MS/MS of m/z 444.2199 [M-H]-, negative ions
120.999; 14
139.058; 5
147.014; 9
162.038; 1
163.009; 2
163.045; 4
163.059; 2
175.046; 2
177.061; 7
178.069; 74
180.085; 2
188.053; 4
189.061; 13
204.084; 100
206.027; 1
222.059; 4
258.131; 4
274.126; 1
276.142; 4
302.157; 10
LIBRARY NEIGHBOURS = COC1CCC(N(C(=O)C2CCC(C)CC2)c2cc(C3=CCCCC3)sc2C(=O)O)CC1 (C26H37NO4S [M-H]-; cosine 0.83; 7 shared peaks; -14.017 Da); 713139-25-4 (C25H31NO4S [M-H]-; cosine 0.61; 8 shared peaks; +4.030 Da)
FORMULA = C25H35NO4S
FRAGMENTS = 302.157 C18H24NOS-, 204.084 C12H14NS-, 189.061 C11H11NS-, 178.069 C10H12NS-, 177.061 C10H11NS-
RDBE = 9
CLASS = Thiophenes / Thiophene carboxylic acids and derivatives
GROUPS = carboxylic acid, amide, alcohol, thiophene, alkyne
SMILES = O=C(C1CCC(C)CC1)N(c1cc(C#CC(C)(C)C)sc1C(=O)O)C1CCC(O)CC1
NAME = Lomibuvir
INSTRUMENT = Orbitrap ID-X
COLLISION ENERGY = 60% (normalized)
